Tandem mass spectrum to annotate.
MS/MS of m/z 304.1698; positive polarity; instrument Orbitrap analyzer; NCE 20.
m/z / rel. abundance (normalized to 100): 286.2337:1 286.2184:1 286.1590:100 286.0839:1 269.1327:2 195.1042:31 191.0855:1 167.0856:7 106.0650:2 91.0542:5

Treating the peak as [M+H]+ leaves a neutral of 304.1698 - 1.0073 = 303.1625 Da.
10 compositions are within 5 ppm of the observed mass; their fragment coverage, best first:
C21H21NO +0.7 ppm, 97%
C11H19F2N7O +2.0 ppm, 97%
C13H25N3O3S +2.8 ppm, 71%
Parsimony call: C21H21NO (+0.7 ppm, RDBE 12) beats C11H19F2N7O, which covers the fragments equally but needs more heteroatom kinds.
Here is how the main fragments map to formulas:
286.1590 C21H20N+, loss of water (H2O)
195.1042 C14H13N+, loss of C7H9O
167.0856 C13H11+, loss of C8H11NO
91.0542 C7H7+, loss of C14H15NO; benzyl/tropylium
Structural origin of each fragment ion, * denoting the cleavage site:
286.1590 *C(c1ccccc1)(c1ccccc1)C(N)Cc1ccccc1
195.1042 *C(N)C(*)(c1ccccc1)c1ccccc1
167.0856 *C(*)(c1ccccc1)c1ccccc1
91.0542 *Cc1ccccc1
Structure: NC(Cc1ccccc1)C(O)(c1ccccc1)c1ccccc1 (C21H21NO).
